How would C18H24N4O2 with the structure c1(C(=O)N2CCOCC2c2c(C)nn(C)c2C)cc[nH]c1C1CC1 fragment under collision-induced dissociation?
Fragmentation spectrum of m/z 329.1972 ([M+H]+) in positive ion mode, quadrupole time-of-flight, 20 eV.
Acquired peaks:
30-100%: 134.061 [C8H8NO+]	329.198 [C18H25N4O2+]. 5-30%: 106.066 [C7H8N+]	177.103 [C10H13N2O+]	196.145 [C10H18N3O+]	244.145. 0-5%: 219.113 [C12H15N2O2+].
